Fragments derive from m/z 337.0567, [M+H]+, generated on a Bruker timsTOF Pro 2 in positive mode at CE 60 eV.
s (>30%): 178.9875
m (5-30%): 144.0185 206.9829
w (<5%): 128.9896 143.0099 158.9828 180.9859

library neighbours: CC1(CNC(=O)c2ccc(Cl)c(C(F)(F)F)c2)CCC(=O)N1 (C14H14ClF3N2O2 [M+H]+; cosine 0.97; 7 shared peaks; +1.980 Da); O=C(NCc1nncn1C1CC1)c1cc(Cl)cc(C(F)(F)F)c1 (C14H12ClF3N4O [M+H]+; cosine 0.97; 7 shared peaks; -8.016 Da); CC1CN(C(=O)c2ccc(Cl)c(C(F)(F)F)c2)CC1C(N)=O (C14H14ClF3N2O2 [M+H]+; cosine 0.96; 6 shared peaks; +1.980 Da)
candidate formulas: C13H12ClF3N2O3 (+1.7 ppm), C12H16O9S (-6.2 ppm), C9H16F3N2O4PS (-7.8 ppm); 111 CHNOPSFCl formulas within 10 ppm
formula: C13H12ClF3N2O3
fragments: 206.9829 C8H3ClF3O+; 178.9875 C7H3ClF3+; 144.0185 C7H3F3+
smiles: NC(=O)C1(O)CCN(C(=O)c2ccc(Cl)c(C(F)(F)F)c2)C1
